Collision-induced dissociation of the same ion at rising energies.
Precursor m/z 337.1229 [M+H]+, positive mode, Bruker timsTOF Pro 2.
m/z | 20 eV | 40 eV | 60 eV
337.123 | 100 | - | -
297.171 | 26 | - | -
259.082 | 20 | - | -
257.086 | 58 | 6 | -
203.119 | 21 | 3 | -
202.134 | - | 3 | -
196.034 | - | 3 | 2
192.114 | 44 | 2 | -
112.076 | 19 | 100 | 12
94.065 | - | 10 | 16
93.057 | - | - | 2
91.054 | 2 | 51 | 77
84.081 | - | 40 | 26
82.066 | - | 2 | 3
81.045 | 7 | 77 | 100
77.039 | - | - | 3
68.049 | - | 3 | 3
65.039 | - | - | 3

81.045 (C4H5N2+) becomes the base peak at high energy, while 337.123 (C16H19ClFN4O+) holds that role at low energy.
fragments: 257.086 C12H15ClFN2O+; 203.119 C12H15N2O+; 192.114 C10H14N3O+; 112.076 C6H10NO+; 94.065 C6H8N+; 84.081 C5H10N+; 81.045 C4H5N2+
formula: C16H18ClFN4O
smiles: O=C(Nc1ccc(F)c(Cl)c1)C1CCN(Cc2c[nH]cn2)CC1
